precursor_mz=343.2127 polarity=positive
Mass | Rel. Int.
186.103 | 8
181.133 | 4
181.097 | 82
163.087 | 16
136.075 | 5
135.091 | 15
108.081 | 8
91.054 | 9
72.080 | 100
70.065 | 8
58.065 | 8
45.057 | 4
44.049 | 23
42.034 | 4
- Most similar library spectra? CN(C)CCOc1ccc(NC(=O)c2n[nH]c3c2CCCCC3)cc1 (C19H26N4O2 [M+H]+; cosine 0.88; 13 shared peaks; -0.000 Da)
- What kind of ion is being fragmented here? [M+H]+
- Neutral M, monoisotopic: 342.2056
- Formula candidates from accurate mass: C19H26N4O2 (-0.4 ppm), C9H24F2N10O2 (+0.7 ppm), C16H30ClF3N2 (+1.4 ppm), C12H26N10S (-2.4 ppm), C14H26F4N4O (+3.4 ppm); 17 CHNOPSFCl formulas within 5 ppm
- Molecular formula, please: C19H26N4O2
- Major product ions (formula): 181.097 C9H13N2O2+, 163.087 C9H11N2O+, 135.091 C8H11N2+, 72.080 C4H10N+, 44.049 C2H6N+
- Loss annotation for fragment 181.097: C10H14N2
- Structure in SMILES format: O(C(=O)N1CCCN(c2[nH]ncc2-c2ccccc2)CC1)C(C)(C)C
- Instrument: Orbitrap ID-X
- Collision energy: 60% (normalized)
